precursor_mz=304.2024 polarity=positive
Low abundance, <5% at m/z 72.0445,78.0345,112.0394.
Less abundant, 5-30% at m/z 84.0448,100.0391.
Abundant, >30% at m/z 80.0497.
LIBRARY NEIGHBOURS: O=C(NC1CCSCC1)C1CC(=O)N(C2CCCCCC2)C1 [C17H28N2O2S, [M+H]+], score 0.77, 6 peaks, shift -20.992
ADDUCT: [M+H]+
NEUTRAL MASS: 303.1947
FORMULA: C17H25N3O2
PRECURSOR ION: C17H26N3O2+
FRAGMENTS: 100.0391 C4H6NO2+, 84.0448 C4H6NO+, 80.0497 C5H6N+
SMILES: O=C(NCc1ccc[nH]1)C1CC(=O)N(C2CCCCCC2)C1
INSTRUMENT: Bruker timsTOF Pro 2
COLLISION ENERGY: 60 eV
CCS: 176.0
